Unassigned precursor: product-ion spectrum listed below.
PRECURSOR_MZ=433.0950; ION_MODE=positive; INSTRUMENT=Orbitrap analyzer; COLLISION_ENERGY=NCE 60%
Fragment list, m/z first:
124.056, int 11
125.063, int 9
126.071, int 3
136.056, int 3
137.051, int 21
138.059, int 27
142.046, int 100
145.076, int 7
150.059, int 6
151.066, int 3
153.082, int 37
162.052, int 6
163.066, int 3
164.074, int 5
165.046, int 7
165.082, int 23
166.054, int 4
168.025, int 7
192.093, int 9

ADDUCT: [M+H]+
FORMULA: C17H16F4N4O3S
SMILES: CN1c2ccc(F)cc2N(CCNC(=O)Nc2ccccc2C(F)(F)F)S1(=O)=O
